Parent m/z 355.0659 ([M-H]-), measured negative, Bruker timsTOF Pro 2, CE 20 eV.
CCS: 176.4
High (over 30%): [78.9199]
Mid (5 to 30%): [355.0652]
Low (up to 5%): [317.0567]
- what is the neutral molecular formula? C15H21BrN2O3
- Structure, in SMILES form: Cc1oc(Br)cc1C(=O)NC1CCCC1N1CCC(O)C1
